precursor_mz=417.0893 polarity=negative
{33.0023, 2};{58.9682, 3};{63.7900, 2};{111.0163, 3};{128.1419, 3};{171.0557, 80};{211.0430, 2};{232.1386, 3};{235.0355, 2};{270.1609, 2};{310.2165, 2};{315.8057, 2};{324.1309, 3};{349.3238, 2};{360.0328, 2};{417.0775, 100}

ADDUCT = [M-H]-
CANDIDATE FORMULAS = C20H20Cl2N4O2 (+0.6 ppm), C14H24ClFN2O7S (-2.6 ppm), C11H18F4N8OS2 (-3.7 ppm), C23H18ClF3O2 (+4.4 ppm); 258 CHNOPSFCl formulas within 10 ppm
FORMULA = C20H20Cl2N4O2
SMILES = Cc1nc2c(c(C)c1CNC(=O)C1CC1c1ccc(Cl)c(Cl)c1)c(=O)[nH]n2C
INSTRUMENT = Bruker timsTOF Pro 2
COLLISION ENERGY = 20/40/60 eV combined
CCS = 211.3
